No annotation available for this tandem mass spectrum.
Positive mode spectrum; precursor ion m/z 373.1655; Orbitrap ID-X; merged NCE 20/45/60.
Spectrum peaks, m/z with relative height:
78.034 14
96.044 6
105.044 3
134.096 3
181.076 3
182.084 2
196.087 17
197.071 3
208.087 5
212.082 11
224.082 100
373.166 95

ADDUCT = [M+H]+
FORMULA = C22H20N4O2
SMILES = Cc1cccc(NC(=O)Cn2c(=O)n(-c3ccccc3)c3ncccc32)c1C
